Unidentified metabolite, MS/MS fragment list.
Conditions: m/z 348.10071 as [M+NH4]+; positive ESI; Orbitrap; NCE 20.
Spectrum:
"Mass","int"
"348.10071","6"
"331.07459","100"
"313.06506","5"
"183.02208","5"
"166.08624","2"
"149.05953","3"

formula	C16H14N2O4S
smiles	N#Cc1ccccc1S(=O)(=O)NCCc1cccc(C(=O)O)c1
